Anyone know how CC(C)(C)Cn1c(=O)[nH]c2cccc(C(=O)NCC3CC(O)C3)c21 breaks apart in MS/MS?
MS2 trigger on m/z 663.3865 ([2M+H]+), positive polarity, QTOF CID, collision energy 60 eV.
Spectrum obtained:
161.035 [100] "C8H5N2O2+"
231.114 [46] "C13H15N2O2+"
244.109 [39] "C13H14N3O2+"
262.119 [21] "C13H16N3O3+"
163.051 [19] "C8H7N2O2+"
84.081 [5] "C5H10N+"
213.102 [3] "C13H13N2O+"
179.045 [3]
332.196 [2] "C18H26N3O3+"
67.055 [2] "C5H7+"
160.051 [2] "C8H6N3O+"
